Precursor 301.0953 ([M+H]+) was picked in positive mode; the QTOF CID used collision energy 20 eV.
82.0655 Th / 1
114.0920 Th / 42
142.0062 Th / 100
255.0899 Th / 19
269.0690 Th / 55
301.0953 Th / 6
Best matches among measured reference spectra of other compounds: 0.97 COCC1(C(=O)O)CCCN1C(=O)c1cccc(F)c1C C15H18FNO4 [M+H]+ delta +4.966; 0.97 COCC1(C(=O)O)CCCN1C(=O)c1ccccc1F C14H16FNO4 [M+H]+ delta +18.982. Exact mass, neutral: 300.0877. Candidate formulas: C13H17ClN2O4 (+1.1 ppm), C12H17N2O5P (+1.7 ppm), C12H12N8S (-8.5 ppm); 49 CHNOPSFCl formulas within 10 ppm. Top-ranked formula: C13H17ClN2O4. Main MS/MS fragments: 269.0690 C12H14ClN2O3+; 142.0062 C6H5ClNO+; 114.0920 C6H12NO+. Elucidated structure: COCC1(C(=O)O)CCCN1C(=O)c1cc(Cl)cn1C. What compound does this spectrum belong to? 1-(4-chloro-1-methyl-1H-pyrrole-2-carbonyl)-2-(methoxymethyl)pyrrolidine-2-carboxylic acid.
